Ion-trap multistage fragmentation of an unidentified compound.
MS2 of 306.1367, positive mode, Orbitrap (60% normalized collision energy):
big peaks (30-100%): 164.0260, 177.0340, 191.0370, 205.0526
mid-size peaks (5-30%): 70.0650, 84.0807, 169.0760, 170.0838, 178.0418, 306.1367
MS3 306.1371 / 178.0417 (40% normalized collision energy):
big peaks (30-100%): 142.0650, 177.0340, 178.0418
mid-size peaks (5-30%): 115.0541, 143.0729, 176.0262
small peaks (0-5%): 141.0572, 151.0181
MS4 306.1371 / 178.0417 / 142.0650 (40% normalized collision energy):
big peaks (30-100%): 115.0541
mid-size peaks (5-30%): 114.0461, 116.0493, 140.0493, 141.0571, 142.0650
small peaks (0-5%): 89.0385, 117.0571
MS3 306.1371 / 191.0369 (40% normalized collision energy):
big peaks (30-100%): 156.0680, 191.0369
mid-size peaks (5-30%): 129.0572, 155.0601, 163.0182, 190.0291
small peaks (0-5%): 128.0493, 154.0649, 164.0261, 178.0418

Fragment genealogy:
C16H21ClN3O+, minus C6H13NO gives C10H8ClN2+
- Precursor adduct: [M+H]+
- Predicted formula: C16H20ClN3O
- Predicted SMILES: OCCCN1CCN(c2ccnc3cc(Cl)ccc23)CC1
- Identified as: 3-[4-(7-chloro-4-quinolinyl)-1-piperazinyl]-1-propanol
